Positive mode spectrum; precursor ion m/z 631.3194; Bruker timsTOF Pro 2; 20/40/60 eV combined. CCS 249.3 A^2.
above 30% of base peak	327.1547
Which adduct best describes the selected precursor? [2M+Na]+. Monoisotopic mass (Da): 304.1648. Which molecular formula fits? C14H20N6O2. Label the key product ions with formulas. 327.1547 C14H20N6NaO2+. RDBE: 8.
